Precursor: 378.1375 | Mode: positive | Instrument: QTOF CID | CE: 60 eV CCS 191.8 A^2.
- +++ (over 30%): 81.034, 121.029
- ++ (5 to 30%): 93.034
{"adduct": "[M+H]+", "formula": "C19H23NO5S", "fragments": "121.029 C7H5O2+, 93.034 C6H5O+, 81.034 C5H5O+", "smiles": "c1cc(OCCC)ccc1C(=O)N(Cc1ccco1)C1CCS(=O)(=O)C1"}
